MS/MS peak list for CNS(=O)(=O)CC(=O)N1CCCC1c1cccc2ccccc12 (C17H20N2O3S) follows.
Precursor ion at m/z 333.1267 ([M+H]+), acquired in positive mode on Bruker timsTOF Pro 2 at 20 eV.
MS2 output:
302.085 999 "C16H16NO3S+"
181.102 978 "C14H13+"
70.065 780 "C4H8N+"
205.064 744 "C7H13N2O3S+"
222.128 388 "C16H16N+"
333.127 194 "C17H21N2O3S+"
238.123 156 "C16H16NO+"
304.083 83
207.062 57
141.070 49 "C11H9+"
166.078 40 "C13H10+"
221.096 37 "C16H13O+"
153.033 33
165.032 28 "C4H9N2O3S+"
205.101 22
